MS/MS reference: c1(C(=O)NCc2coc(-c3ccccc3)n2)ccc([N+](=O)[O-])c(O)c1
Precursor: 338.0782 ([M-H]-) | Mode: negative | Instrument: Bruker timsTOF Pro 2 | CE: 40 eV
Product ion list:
intense	138.0197 [C6H4NO3-] 338.0784 [C17H12N3O5-] 163.0148 [C7H3N2O3-] 121.0166 [C6H3NO2-] 120.0091 [C6H2NO2-] 191.0091 91.0183 [C6H3O-] 233.0434
moderate	108.0209 137.0116 [C6H3NO3-] 218.0199 323.0544
Collision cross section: 192.7
